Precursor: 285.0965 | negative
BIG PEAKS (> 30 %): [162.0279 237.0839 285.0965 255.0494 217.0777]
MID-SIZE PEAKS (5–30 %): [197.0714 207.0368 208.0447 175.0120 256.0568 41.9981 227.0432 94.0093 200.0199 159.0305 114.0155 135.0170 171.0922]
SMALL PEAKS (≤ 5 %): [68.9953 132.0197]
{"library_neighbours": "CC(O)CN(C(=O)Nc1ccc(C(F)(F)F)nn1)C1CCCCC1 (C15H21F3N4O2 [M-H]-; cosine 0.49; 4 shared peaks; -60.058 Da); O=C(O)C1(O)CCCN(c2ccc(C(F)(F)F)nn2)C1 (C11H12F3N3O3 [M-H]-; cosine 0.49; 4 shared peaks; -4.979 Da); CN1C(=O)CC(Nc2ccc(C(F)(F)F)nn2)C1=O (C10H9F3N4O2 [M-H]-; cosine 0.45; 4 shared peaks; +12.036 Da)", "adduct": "[M-H]-", "candidate_formulas": "C11H24Cl2N2S (+0.2 ppm), C12H13F3N4O (-1.3 ppm), C8H19ClN4O5 (-2.2 ppm), C9H20ClFN4OS (+2.6 ppm), C9H14N6O5 (+4.2 ppm); 17 CHNOPSFCl formulas within 5 ppm", "formula": "C12H13F3N4O", "diagnostic_ions": "41.9981 = cyanate", "smiles": "CCC(C)C1=NN(c2ccc(C(F)(F)F)nn2)C(=O)C1", "instrument": "Orbitrap ID-X", "collision_energy": "45% (normalized)"}
